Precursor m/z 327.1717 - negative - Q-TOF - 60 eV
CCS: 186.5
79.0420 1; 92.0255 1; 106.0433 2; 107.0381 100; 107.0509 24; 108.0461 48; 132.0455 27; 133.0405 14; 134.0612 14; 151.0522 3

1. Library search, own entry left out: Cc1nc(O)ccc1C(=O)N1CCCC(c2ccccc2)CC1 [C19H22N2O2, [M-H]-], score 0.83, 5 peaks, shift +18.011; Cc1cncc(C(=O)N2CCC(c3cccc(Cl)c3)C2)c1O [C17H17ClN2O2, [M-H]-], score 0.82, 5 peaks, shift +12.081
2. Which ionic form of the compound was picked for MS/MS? [M-H]-
3. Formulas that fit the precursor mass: C19H24N2O3 (+0.9 ppm), C19H27ClF2 (+6.2 ppm), C15H20N8O (+9.0 ppm); 37 CHNOPSFCl formulas within 10 ppm
4. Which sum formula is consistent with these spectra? C19H24N2O3
5. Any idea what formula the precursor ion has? C19H23N2O3-
6. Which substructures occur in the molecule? amide, benzene ring, pyridine
7. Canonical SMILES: c1[nH]c(C)cc(=O)c1C(=O)NCc1ccc(C)cc1OC(C)CC
